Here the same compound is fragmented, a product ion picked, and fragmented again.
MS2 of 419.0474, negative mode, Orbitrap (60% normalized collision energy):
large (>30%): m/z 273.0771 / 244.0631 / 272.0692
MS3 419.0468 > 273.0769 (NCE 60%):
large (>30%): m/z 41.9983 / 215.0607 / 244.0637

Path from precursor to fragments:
C22H13Cl2N4O- -(C6H4Cl2)-> C16H9N4O-
Adduct: [M-H]-
Formula: C22H14Cl2N4O
Smiles: O=C(Nc1ccc2[nH]nc(-c3ccc4[nH]ccc4c3)c2c1)c1c(Cl)cccc1Cl
Name: MD2-TLR4-IN-1
